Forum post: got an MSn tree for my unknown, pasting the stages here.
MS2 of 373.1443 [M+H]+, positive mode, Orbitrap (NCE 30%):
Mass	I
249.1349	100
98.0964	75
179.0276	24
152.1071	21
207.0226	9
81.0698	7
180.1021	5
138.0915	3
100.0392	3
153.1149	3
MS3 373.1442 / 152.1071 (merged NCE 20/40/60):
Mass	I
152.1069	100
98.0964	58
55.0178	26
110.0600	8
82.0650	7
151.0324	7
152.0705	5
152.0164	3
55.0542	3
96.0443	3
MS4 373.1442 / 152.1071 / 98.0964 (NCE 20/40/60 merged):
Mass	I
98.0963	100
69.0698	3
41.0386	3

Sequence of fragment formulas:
C17H21N6O2S+, minus C8H7N5OS gives C9H14NO+, minus C3H2O gives C6H12N+
- Empirical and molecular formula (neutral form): C17H20N6O2S
- Molecular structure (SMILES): O=C(CCc1nc(-c2cccs2)no1)N1CCC(Cn2ccnn2)CC1
